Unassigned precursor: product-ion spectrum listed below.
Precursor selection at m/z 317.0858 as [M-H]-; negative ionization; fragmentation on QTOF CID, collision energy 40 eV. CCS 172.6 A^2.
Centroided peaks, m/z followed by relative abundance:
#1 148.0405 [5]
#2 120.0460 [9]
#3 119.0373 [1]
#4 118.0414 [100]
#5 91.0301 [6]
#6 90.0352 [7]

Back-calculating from [M-H]-, 317.0858 + 1.0073 yields a neutral mass of 318.0931 Da.
Of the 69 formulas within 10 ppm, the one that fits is C15H12F2N4O2 (+0.8 ppm, RDBE 11).
Identify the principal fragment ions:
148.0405 C8H6NO2-, loss of C7H5F2N3
120.0460 C7H6NO-, loss of C8H5F2N3O
118.0414 C6H4N3-, loss of C9H7F2NO2
90.0352 C6H4N-, loss of C9H7F2N3O2
Substructures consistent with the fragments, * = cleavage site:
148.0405 *Oc1cccc(CNC(*)=O)c1
120.0460 *NCc1cccc(O*)c1
118.0414 *c1cnn2ncccc12
Compound: O=C(NCc1cccc(OC(F)F)c1)c1cnn2ncccc12; Formula: C15H12F2N4O2
